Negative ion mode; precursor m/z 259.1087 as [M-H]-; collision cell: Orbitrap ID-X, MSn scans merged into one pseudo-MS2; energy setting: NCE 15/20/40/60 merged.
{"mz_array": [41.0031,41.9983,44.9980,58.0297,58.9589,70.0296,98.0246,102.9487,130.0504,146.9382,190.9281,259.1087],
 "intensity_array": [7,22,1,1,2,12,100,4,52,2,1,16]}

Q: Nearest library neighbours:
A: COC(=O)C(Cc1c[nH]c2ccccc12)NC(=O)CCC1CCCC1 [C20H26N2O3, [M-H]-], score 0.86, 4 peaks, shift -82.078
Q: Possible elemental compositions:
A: C14H16N2O3 (-0.4 ppm), C6H18ClFN6O2 (-1.6 ppm), C11H20ClF3O (+1.9 ppm), C10H20F3O2P (+2.6 ppm); 11 CHNOPSFCl formulas within 5 ppm
Q: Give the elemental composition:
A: C14H16N2O3
Q: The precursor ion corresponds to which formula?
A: C14H15N2O3-
Q: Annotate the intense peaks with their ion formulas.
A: 130.0504 C5H8NO3-; 98.0246 C4H4NO2-; 70.0296 C3H4NO-; 41.9983 CNO-; 41.0031 C2HO-
Q: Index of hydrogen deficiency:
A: 8
Q: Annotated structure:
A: C(=O)(OC)C(Cc1c[nH]c2ccccc12)NC(C)=O
